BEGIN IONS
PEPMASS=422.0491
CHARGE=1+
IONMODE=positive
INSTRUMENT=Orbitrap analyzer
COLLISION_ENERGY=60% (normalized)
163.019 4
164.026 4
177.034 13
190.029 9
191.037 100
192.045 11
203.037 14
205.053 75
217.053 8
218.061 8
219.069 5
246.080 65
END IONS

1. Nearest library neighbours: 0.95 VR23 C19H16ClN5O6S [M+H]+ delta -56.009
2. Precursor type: [M+H]+
3. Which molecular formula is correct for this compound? C19H17Cl2N3O2S
4. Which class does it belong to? Diazinanes / Piperazines
5. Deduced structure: C1CN(c2ccnc3cc(Cl)ccc23)CCN1S(=O)(=O)c1ccc(Cl)cc1
